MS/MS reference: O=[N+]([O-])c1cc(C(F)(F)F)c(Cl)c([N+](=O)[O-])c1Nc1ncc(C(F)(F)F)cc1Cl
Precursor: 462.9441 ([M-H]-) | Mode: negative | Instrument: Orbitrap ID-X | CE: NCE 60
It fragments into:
45.9930:100 333.9735:3 334.9801:15 337.9430:3 365.9377:5 369.9491:22 415.9420:4
